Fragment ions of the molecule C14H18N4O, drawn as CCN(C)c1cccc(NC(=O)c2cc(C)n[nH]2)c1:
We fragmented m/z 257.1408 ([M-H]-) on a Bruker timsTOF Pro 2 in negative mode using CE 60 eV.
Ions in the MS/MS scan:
• 81.046,"999" C4H5N2-
• 92.050,"87" C6H6N-
• 119.061,"128" C7H7N2-
• 143.060,"205" C9H7N2-
